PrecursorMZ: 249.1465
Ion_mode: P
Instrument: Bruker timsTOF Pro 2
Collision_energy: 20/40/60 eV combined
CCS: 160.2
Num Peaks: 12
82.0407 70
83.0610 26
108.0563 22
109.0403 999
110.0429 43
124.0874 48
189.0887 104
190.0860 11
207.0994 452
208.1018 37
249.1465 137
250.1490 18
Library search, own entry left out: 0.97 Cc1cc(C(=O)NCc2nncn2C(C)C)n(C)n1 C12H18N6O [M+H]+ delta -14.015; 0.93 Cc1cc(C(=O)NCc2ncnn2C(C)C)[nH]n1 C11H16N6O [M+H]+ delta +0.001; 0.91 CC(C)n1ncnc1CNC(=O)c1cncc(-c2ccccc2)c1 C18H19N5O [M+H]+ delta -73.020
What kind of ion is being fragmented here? [M+H]+
Formulas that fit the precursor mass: C13H19F3O (+1.7 ppm), C11H16N6O (+2.7 ppm), C16H18F2 (+6.3 ppm), C10H20N2O5 (+8.1 ppm); 11 CHNOPSFCl formulas within 10 ppm
Predicted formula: C11H16N6O
Note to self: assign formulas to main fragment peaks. 207.0994 C8H11N6O+; 189.0887 C8H9N6+; 109.0403 C5H5N2O+
How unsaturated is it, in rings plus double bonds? 7
Putative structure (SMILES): CC(C)n1ncnc1CNC(=O)c1ccnn1C
Compound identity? 1-methyl-N-{[1-(propan-2-yl)-1H-1,2,4-triazol-5-yl]methyl}-1H-pyrazole-5-carboxamide
